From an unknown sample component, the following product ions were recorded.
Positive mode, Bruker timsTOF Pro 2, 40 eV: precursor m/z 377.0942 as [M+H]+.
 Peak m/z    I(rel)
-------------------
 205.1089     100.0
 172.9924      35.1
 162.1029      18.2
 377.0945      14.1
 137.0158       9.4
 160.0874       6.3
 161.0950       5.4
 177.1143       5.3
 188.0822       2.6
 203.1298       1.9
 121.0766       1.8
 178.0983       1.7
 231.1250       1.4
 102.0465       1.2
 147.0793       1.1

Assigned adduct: [M+H]+. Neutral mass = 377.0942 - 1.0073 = 376.0869 Da.
162 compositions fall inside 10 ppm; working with C18H18Cl2N4O (+3.1 ppm; RDBE 11).
Given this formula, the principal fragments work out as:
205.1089 C10H13N4O+, loss of C8H6Cl2
177.1143 C9H13N4+, loss of C9H6Cl2O
172.9924 C8H7Cl2+, loss of C10H12N4O
162.1029 C9H12N3+, loss of C9H7Cl2NO
160.0874 C9H10N3+, loss of C9H9Cl2NO
137.0158 C8H6Cl+, loss of C10H13ClN4O
Pieces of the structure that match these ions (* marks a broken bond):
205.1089 *NC(=O)c1cc(C)nc2c1c(C)nn2C
172.9924 *C(C)c1ccc(Cl)cc1Cl
162.1029 *c1cc(C)nc2c1c(C)nn2C
160.0874 *c1cc(C)nc2c1c(C)nn2C
Output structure Cc1cc(C(=O)NC(C)c2ccc(Cl)cc2Cl)c2c(C)nn(C)c2n1, formula C18H18Cl2N4O.
